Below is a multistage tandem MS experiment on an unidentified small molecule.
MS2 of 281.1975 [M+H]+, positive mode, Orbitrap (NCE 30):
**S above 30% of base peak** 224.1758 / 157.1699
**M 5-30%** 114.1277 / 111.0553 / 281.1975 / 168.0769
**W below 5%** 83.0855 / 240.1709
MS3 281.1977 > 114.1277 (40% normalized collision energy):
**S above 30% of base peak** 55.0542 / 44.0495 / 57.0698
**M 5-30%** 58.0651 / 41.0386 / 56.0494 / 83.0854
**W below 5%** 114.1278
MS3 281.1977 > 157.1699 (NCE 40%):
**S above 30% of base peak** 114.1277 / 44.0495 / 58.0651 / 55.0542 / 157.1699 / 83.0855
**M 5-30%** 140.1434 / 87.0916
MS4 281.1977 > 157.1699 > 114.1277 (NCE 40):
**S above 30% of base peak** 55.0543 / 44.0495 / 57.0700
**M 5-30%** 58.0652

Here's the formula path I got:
C14H25N4O2+ -(C7H9N3O2)-> C7H16N+
C14H25N4O2+ -(C5H4N2O2)-> C9H21N2+ -(C2H5N)-> C7H16N+
- What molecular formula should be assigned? C14H24N4O2
- In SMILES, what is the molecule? Cc1nonc1CC(=O)N1CCN(C)CC1CC(C)C
